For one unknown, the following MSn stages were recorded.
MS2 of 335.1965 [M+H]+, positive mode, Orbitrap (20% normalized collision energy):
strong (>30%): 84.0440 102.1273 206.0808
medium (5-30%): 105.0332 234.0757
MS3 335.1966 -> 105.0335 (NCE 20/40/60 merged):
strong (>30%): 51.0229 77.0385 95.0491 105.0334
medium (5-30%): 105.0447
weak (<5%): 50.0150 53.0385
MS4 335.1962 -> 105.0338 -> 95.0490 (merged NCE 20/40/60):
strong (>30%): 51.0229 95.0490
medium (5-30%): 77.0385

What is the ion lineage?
C18H27N2O4+ -(C11H22N2O3)-> C7H5O+
What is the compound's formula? C18H26N2O4
What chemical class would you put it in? Amino acids, peptides, and analogues
In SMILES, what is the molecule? CCCN(CCC)C(=O)C(CCC(=O)O)NC(=O)c1ccccc1
What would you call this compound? proglumide
